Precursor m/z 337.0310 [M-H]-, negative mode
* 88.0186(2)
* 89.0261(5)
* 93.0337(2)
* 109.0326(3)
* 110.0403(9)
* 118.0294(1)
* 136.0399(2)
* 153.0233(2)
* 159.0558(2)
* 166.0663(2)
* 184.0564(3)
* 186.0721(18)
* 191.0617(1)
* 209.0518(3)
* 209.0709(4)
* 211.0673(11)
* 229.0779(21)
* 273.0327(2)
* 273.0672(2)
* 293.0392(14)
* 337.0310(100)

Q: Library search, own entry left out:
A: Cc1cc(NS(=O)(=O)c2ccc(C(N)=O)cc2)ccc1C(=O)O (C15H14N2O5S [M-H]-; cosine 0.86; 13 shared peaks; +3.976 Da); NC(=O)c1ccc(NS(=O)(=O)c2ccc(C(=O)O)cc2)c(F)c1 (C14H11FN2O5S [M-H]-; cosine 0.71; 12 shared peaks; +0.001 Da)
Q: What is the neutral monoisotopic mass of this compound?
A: 338.0373
Q: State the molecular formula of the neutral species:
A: C14H11FN2O5S
Q: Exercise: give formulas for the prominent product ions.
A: 293.0392 C13H10FN2O3S-, 110.0403 C6H5FN-
Q: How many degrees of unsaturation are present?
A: 10
Q: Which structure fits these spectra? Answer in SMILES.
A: c1cc(C(N)=O)ccc1S(=O)(=O)Nc1ccc(C(=O)O)c(F)c1
Q: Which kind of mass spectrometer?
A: Bruker timsTOF Pro 2
Q: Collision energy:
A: stepped 20/40/60 eV
Q: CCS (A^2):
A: 184.1
